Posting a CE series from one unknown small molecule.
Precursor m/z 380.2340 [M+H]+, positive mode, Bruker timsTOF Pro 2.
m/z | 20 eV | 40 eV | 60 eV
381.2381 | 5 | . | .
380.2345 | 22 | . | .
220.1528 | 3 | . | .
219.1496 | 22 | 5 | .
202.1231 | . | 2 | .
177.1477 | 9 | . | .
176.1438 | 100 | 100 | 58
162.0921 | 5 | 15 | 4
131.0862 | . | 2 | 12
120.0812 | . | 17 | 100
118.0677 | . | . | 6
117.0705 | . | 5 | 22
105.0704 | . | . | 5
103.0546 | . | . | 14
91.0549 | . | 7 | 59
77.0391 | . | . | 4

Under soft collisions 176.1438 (C12H18N+) leads; under hard collisions 120.0812 (C8H10N+) leads.
- Formula: C23H29N3O2
- Please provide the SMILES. CC(=O)Nc1cccc(C(C)NC(=O)N2CCC(Cc3ccccc3)CC2)c1
- Compound: 4-benzyl-N-[1-(3-acetamidophenyl)ethyl]piperidine-1-carboxamide
